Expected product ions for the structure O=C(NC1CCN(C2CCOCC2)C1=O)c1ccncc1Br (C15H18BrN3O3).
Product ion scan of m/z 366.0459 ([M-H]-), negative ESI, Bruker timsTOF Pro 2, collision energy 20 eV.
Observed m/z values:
# mz  rel_int  Ion
366.0460  100  C15H17BrN3O3-
209.0931  61  C10H13N2O3-
78.9186  43  Br-
155.9443  13  C5H3BrN-
